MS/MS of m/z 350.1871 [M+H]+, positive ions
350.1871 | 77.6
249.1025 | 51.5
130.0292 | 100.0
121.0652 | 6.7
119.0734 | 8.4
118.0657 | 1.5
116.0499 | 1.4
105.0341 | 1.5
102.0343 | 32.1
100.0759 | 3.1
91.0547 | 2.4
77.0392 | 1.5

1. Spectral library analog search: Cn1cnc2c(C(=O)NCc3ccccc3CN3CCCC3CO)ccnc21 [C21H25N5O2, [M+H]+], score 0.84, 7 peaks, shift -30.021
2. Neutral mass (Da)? 349.1790
3. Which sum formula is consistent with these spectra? C21H23N3O2
4. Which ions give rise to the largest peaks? 249.1025 C16H13N2O+; 130.0292 C8H4NO+; 119.0734 C8H9N+; 102.0343 C7H4N+; 100.0759 C5H10NO+
5. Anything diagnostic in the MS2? 100.0759 = methylene-morpholinium; 91.0547 = benzyl/tropylium
6. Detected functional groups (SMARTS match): amide, tertiary amine, nitrile, benzene ring, morpholine
7. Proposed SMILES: CC1CN(Cc2cccc(CNC(=O)c3cccc(C#N)c3)c2)CCO1
8. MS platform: Bruker timsTOF Pro 2
9. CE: 20/40/60 eV combined
10. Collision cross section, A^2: 183.9
